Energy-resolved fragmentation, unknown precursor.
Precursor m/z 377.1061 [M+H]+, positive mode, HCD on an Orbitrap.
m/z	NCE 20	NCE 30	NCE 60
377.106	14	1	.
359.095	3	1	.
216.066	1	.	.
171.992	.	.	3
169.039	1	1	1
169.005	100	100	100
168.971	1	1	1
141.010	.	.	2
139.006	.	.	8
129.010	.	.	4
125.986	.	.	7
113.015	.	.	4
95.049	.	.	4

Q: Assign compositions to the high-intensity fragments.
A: 169.005 C8H6ClO2+
Q: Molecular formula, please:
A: C19H18ClFN2O3
Q: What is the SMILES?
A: COc1ccc(Cl)cc1C(=O)NCC1CC(=O)N(c2ccc(F)cc2)C1
